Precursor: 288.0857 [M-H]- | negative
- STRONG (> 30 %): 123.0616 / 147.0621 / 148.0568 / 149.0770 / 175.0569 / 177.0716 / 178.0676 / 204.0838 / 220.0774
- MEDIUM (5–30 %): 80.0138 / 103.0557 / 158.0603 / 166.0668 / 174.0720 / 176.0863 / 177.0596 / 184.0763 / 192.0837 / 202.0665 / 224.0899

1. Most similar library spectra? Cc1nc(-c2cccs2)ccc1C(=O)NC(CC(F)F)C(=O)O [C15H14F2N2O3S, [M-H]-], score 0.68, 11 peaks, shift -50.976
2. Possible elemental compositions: C13H14F3NO3 (+1.4 ppm), C19H15NS (+1.6 ppm), C11H16F5NS (+2.1 ppm), C8H15ClF3N5O (+4.3 ppm), C16H13F2NO2 (+5.3 ppm); 38 CHNOPSFCl formulas within 10 ppm
3. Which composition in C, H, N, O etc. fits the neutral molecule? C13H14F3NO3
4. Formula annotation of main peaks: 220.0774 C12H11FNO2-, 178.0676 C10H9FNO-, 123.0616 C8H8F-
5. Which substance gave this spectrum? 4,4-difluoro-2-[(4-fluoro-3,5-dimethylphenyl)formamido]butanoic acid
6. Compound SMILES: Cc1cc(C(=O)NC(CC(F)F)C(=O)O)cc(C)c1F
7. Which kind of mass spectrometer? Bruker timsTOF Pro 2
8. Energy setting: 40 eV
9. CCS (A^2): 167.6
